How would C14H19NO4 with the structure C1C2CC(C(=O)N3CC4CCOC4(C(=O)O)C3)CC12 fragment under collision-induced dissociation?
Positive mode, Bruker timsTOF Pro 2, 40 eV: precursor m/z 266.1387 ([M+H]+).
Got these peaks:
(68.050, 36);(77.040, 69);(79.055, 416);(81.071, 999);(83.050, 117);(84.045, 23);(111.045, 22);(112.076, 429);(156.065, 23);(158.082, 201)
CCS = 160.6
